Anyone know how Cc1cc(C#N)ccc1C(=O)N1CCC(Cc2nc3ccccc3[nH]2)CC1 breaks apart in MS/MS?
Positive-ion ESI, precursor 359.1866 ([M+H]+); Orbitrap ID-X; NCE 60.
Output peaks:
144.0440 / 100.0 "C9H6NO+"
116.0491 / 64.7 "C8H6N+"
89.0382 / 7.6 "C7H5+"
134.0597 / 5.5 "C8H8NO+"
132.0441 / 4.7 "C8H6NO+"
132.0679 / 3.1 "C8H8N2+"
